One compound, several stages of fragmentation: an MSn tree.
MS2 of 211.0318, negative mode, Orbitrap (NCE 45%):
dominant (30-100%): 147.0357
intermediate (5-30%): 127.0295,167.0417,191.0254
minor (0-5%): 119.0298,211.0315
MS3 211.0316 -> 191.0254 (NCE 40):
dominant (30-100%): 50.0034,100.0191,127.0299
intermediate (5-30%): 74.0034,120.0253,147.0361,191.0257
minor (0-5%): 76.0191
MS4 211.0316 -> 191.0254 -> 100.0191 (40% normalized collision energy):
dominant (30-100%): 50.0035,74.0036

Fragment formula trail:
C9H5F2N2O2- -(FH)-> C9H4FN2O2- -(C2H2FNO2)-> C7H2N-
Q: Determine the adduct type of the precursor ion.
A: [M-H]-
Q: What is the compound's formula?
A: C9H6F2N2O2
Q: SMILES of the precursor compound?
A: O=C(O)c1ccc2nc(C(F)F)[nH]c2c1
